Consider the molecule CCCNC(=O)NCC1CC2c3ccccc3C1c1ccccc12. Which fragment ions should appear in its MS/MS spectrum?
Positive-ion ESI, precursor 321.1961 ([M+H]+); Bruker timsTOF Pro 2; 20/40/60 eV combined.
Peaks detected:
321.1967 [83][C21H25N2O+] 236.1443 [32][C17H18N+] 219.1173 [44][C17H15+] 204.0927 [14][C16H12+] 203.0848 [4][C16H11+] 191.0864 [19][C15H11+] 178.0783 [100][C14H10+] 143.1183 [22][C7H15N2O+] 141.0703 [4][C11H9+] 91.0544 [19][C7H7+]
CCS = 179.4
